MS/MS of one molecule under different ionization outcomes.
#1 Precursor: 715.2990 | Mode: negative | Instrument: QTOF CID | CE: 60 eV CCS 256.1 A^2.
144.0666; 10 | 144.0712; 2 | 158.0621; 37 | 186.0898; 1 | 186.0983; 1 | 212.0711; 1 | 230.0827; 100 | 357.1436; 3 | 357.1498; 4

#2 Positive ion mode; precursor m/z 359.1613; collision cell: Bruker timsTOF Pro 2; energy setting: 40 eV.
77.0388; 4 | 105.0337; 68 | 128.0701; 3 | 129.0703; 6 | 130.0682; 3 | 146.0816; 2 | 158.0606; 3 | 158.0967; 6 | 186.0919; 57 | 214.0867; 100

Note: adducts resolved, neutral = 358.1531 from 715.2990 as [2M-H]-; 358.1540 from 359.1613 as [M+H]+.
1. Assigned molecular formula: C19H22N2O5
2. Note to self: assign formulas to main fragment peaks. from the [2M-H]- precursor, 158.0621 C10H8NO-, 144.0666 C6H10NO3-
3. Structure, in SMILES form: O=C(O)CC1CN(C(=O)CCCc2ncc(-c3ccccc3)o2)CCO1
4. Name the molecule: 2-{4-[4-(5-phenyl-1,3-oxazol-2-yl)butanoyl]morpholin-2-yl}acetic acid
